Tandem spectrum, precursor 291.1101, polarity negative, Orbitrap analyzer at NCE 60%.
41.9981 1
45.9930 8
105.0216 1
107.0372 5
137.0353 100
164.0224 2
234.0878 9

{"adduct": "[M-H]-", "candidate_formulas": "C13H16N4O4 (+0.8 ppm), C14H12N8 (-3.8 ppm), C15H23Cl2F (+4.4 ppm); 13 CHNOPSFCl formulas within 5 ppm", "formula": "C13H16N4O4", "fragments": "234.0878 C11H12N3O3-, 137.0353 C6H5N2O2-, 45.9930 NO2-", "smiles": "NCC(=O)N1CCCC1C(=O)Nc1ccc([N+](=O)[O-])cc1", "name": "Glycyl-N-(4-nitrophenyl)-L-prolinamide"}
